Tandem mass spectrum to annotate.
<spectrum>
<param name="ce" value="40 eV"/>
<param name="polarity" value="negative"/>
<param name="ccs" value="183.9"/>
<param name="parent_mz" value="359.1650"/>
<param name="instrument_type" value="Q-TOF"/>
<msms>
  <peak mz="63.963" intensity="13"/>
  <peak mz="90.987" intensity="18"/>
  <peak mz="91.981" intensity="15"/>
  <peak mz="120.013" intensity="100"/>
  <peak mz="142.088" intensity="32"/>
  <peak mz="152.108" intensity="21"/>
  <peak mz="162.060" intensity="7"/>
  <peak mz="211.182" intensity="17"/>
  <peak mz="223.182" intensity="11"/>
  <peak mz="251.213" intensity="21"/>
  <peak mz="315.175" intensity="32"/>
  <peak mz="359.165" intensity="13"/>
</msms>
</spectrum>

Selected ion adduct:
[M-H]-
What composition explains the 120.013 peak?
C3H6NO2S-
Neutral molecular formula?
C16H28N2O5S
Number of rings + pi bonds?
4
What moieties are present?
carboxylic acid; amide; sulfonamide; pyrrolidine
Best-matching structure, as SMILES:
CCCCC(C(=O)N1CC(C)C(C)(C(=O)O)C1)N1CCCS1(=O)=O
